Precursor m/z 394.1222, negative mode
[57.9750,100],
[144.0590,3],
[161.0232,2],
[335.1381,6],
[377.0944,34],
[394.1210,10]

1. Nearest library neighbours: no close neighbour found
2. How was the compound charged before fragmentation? [M-H]-
3. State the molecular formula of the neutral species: C21H21N3O3S
4. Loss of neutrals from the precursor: H3N (ammonia) to 377.0944
5. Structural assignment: CCC(CC(c1ccccc1)c1c(O)c2ccccc2oc1=O)=NNC(N)=S
6. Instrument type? Orbitrap ID-X
7. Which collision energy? NCE 15
